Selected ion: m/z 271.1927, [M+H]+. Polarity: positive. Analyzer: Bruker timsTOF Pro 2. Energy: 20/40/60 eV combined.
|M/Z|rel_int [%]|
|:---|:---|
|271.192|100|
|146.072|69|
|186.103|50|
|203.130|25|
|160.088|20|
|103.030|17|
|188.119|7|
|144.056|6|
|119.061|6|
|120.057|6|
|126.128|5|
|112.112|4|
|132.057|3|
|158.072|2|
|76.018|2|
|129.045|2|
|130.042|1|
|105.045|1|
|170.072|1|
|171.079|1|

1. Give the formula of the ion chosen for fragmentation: C16H23N4+
2. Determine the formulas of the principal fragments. 203.130 C11H15N4+; 186.103 C11H12N3+; 146.072 C8H8N3+
3. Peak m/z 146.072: C8H8N3+
4. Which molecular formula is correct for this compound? C16H22N4
5. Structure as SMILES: CC1CN(c2ccc(C#N)cn2)CCN1C1CCCC1
